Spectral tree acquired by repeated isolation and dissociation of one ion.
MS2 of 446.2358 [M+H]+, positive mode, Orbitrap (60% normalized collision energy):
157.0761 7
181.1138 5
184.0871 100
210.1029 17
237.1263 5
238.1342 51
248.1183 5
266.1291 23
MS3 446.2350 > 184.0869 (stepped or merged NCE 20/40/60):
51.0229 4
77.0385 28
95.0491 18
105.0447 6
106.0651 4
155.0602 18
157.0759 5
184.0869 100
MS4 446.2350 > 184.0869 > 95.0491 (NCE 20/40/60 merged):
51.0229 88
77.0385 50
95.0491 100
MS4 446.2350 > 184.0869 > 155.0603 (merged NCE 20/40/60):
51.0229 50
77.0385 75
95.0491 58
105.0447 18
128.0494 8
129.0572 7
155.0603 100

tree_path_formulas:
C26H29FN5O+ -(C15H19FN2O)-> C11H10N3+ -(CH3N)-> C10H7N2+
Question: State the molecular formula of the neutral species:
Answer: C26H28FN5O
Question: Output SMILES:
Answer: O=C(C1CCN(c2ccc(-c3ccccc3)nn2)CC1)N1CCN(c2ccccc2F)CC1
